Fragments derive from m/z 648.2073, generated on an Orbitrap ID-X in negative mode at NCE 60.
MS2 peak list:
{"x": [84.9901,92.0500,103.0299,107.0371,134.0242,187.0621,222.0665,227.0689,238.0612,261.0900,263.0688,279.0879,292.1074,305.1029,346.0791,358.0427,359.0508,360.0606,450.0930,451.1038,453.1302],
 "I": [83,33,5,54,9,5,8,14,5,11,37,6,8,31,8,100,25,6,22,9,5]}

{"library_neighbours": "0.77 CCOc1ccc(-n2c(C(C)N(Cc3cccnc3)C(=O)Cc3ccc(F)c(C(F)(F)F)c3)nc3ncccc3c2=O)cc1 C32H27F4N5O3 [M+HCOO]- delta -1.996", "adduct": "[M+HCOO]-", "neutral_mass": "603.2093", "candidate_formulas": "C32H28F3N5O4 (-0.4 ppm), C28H32F6N3O3P (+0.9 ppm), C23H31F2N7O10 (-1.6 ppm), C31H35F2NO7S (-1.9 ppm), C19H39F2N3O14S (-4.9 ppm); 324 CHNOPSFCl formulas within 5 ppm", "formula": "C32H28F3N5O4", "rdbe": "20", "smiles": "c12cccnc1nc(C(C)N(Cc1cccnc1)C(=O)Cc1ccc(OC(F)(F)F)cc1)n(-c1ccc(OCC)cc1)c2=O"}
